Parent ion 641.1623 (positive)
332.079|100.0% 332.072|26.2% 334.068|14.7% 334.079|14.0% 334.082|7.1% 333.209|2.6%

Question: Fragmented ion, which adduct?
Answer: [2M+Na]+
Question: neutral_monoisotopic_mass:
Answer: 309.0880
Question: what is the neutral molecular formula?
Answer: C14H16ClN3O3
Question: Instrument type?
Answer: Bruker timsTOF Pro 2
Question: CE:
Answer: 40 eV
Question: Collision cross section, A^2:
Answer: 265.8
